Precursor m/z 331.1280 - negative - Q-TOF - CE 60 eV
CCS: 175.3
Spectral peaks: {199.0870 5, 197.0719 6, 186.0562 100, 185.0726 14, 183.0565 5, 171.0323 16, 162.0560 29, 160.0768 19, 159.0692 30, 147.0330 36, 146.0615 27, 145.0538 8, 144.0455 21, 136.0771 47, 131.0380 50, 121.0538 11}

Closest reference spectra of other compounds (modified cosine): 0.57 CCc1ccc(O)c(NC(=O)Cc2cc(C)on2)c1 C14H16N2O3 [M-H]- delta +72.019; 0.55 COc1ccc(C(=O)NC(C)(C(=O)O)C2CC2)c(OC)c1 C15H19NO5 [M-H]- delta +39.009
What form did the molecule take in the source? [M-H]-
Candidate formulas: C15H19F3N2O3 (+1.5 ppm), C10H20ClF3N6O (+4.1 ppm), C12H26ClFN2O3S (+4.8 ppm); 60 CHNOPSFCl formulas within 10 ppm
Molecular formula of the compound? C15H19F3N2O3
Deduced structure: CCc1ccc(O)c(NC(=O)C2COCCN2CC(F)(F)F)c1
